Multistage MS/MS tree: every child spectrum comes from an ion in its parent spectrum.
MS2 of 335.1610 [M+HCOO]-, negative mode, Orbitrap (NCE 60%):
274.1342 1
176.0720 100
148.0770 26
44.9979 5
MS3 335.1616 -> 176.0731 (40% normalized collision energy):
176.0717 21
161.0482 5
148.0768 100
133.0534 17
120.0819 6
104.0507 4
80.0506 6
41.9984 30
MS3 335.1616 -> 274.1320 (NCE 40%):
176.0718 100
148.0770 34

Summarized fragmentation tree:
C17H23N2O5- -(C7H13NO3)-> C10H10NO2-
C17H23N2O5- -(C2H5O2)-> C15H18N2O3-
Elemental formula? C16H22N2O3
Compound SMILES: COc1cc(C)c(NC(=O)C2CCCC(=O)N2)c(C)c1C
